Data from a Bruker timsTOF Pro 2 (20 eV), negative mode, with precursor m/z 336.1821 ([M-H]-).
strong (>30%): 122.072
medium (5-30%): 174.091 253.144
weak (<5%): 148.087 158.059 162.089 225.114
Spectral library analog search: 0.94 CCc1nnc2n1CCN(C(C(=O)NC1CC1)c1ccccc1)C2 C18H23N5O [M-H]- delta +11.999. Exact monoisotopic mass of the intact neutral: 337.1903. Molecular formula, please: C19H23N5O. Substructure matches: amide; tertiary amine; benzene ring. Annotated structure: O=C(NC1CC1)C(c1ccccc1)N1CCn2c(nnc2C2CC2)C1. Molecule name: N-cyclopropyl-2-{3-cyclopropyl-5H,6H,7H,8H-[1,2,4]triazolo[4,3-a]pyrazin-7-yl}-2-phenylacetamide.
